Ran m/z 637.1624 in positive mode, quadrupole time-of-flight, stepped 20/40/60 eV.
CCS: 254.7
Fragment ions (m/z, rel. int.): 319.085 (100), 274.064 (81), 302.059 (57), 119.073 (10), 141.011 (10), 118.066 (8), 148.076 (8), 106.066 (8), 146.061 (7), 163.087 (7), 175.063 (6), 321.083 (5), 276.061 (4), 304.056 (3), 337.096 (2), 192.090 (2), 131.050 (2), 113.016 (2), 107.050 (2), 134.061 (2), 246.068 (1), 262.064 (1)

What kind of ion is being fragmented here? [2M+H]+
Elemental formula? C16H15ClN2O3
Assigned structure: NC(=O)Cc1ccc(NC(=O)COc2ccc(Cl)cc2)cc1
Identify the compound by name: N-[4-(carbamoylmethyl)phenyl]-2-(4-chlorophenoxy)acetamide
